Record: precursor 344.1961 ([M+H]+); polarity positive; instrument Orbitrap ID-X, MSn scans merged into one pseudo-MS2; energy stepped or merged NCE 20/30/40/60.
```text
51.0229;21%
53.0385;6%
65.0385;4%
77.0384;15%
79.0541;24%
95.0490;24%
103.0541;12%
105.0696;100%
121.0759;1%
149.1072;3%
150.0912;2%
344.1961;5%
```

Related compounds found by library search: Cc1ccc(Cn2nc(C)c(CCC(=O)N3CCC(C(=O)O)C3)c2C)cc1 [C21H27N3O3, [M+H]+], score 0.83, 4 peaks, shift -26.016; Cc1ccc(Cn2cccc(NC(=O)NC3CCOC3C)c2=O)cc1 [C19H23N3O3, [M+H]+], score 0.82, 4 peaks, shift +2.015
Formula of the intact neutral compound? C19H25N3O3
Assign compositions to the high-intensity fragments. 105.0696 C8H9+; 95.0490 C6H7O+; 79.0541 C6H7+
Which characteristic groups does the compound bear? amide; imide; urea; benzene ring
Structural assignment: Cc1ccc(CNC(=O)CN2C(=O)NC3(CCCCC3C)C2=O)cc1
